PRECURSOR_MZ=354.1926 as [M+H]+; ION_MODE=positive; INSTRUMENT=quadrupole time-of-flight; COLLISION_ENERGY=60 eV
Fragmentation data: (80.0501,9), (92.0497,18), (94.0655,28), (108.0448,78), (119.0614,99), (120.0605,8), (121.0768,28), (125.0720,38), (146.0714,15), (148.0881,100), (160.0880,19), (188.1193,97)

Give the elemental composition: C19H23N5O2
Structure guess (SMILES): CC(=O)NCc1cc(OC2CCN(c3ccnc(C4CC4)n3)C2)ccn1
